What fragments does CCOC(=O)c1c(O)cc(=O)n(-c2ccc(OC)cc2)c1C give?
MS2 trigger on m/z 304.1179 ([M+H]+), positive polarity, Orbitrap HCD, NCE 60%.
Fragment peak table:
M/Z	67.018	68.997	122.060	147.068	148.076	158.060	160.076	172.076	173.047	175.063	187.063	188.071	190.086	202.086	215.058	216.065	230.081	234.076	258.076	276.087
Intensity	7.3	6.7	3.7	32.8	100.0	5.4	3.6	4.8	7.9	29.6	4.1	9.5	36.1	3.6	5.4	37.8	4.1	9.9	11.6	13.8
annotation	-	-	-	-	-	-	-	C11H10NO+	-	-	C11H9NO2+	C11H10NO2+	C11H12NO2+	C12H12NO2+	C12H9NO3+	C12H10NO3+	C13H12NO3+	C12H12NO4+	C14H12NO4+	C14H14NO5+
